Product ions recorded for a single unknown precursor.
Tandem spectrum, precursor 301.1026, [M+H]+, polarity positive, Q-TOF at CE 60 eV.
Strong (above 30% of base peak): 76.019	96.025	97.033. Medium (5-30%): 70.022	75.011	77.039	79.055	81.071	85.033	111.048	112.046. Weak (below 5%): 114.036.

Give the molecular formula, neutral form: C13H17FN2O3S
Which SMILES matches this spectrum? O=S(=O)(c1cncc(F)c1)N1CCOCC12CCCC2
What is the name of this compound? 6-[(5-fluoropyridin-3-yl)sulfonyl]-9-oxa-6-azaspiro[4.5]decane
